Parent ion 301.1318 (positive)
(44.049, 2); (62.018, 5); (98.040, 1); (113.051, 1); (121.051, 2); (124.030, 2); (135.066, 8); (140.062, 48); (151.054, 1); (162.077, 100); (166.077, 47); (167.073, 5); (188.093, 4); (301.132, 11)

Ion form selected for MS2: [M+H]+
Neutral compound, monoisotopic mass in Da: 300.1247
Which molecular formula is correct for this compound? C13H13FN8
Sum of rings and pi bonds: 11
Can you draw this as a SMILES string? Fc1cnc(N2CCN(c3ncnc4nc[nH]c34)CC2)nc1
Instrument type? Orbitrap ID-X
Which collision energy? 45% (normalized)
